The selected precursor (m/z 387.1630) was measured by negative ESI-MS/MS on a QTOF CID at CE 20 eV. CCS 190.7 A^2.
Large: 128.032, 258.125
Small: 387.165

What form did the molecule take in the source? [M-H]-
Neutral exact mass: 388.1711
Proposed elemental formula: C20H22F2N4O2
Exercise: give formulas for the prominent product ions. 258.125 C14H16N3O2-, 128.032 C6H4F2N-
SMILES: O=C(CN1CCCCC1C(=O)Nc1cc(F)cc(F)c1)NCc1cccnc1
